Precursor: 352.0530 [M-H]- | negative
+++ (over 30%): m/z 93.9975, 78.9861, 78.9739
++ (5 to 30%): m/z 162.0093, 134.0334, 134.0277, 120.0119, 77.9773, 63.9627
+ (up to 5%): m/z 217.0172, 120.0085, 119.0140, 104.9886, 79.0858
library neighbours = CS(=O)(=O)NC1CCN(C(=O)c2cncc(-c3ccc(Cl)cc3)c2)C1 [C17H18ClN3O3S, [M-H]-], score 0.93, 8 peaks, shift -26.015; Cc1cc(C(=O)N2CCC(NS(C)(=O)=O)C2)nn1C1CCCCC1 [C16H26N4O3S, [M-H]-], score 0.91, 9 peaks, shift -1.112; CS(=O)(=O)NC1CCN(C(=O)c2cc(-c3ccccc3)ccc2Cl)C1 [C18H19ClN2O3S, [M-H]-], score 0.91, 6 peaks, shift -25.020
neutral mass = 353.0601
formula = C15H16ClN3O3S
fragments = 217.0172 C11H6ClN2O-; 134.0277 C4H8NO2S-; 120.0119 C3H6NO2S-; 104.9886 C2H3NO2S-; 93.9975 CH4NO2S-; 78.9861 CH3O2S-; 78.9739 HNO2S-; 63.9627 O2S-
groups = amide; sulfonamide; benzene ring; pyridine; pyrrolidine; aryl chloride
smiles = CS(=O)(=O)NC1CCN(C(=O)c2ccc(Cl)c3cccnc23)C1
instrument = Bruker timsTOF Pro 2
collision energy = 60 eV
ccs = 183.3
